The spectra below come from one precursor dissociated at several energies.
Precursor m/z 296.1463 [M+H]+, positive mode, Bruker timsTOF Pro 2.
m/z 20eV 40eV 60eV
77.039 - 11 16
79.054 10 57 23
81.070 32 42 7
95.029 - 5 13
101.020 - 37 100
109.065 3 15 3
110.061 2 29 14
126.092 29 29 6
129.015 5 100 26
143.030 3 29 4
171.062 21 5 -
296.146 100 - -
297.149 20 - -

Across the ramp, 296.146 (C16H20F2NO2+) is the base peak at the low end and 101.020 (C5H3F2+) at the high end.
- Fragment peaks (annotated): 171.062 C9H9F2O+; 143.030 C7H5F2O+; 129.015 C6H3F2O+; 126.092 C7H12NO+; 109.065 C7H9O+; 101.020 C5H3F2+; 95.029 C6H4F+; 81.070 C6H9+
- What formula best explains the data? C16H19F2NO2
- Output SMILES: C#CCC(C)(C)C(=O)NC(C)COc1ccc(F)cc1F
- Any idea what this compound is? N-[1-(2,4-difluorophenoxy)propan-2-yl]-2,2-dimethylpent-4-ynamide
